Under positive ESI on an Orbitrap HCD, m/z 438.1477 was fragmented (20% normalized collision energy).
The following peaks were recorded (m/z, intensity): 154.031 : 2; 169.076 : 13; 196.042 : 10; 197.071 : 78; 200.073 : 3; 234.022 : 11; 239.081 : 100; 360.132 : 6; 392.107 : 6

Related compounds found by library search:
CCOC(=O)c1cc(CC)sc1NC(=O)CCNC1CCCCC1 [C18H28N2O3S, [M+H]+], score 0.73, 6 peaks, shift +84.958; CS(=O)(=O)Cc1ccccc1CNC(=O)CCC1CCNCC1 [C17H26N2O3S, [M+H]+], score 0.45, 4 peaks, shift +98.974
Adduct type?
[M+H]+
Molecular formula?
C23H23N3O4S
Precursor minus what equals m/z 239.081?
C9H13NO2S
Groups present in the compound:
ester; amide; lactam; aniline nitrogen; benzene ring; thiophene
SMILES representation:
CCOC(=O)c1c(NC(=O)CC2Nc3cccc4cccc(c34)NC2=O)sc(C)c1C
